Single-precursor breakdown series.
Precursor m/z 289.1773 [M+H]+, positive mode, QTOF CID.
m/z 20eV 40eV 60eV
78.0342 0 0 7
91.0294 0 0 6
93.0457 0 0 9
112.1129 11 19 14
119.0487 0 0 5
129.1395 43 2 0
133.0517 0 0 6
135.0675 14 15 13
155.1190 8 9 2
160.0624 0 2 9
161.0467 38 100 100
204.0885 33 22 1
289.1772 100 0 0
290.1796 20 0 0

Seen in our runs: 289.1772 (C14H21N6O+) tops the low-energy scan, 161.0467 (C7H5N4O+) tops the high-energy scan.
1. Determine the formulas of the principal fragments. 204.0885 C9H10N5O+, 161.0467 C7H5N4O+, 135.0675 C6H7N4+, 129.1395 C7H17N2+, 112.1129 C7H14N+
2. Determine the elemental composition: C14H20N6O
3. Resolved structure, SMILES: O=C(NCCN1CCCCC1)Nc1nc2ccccn2n1
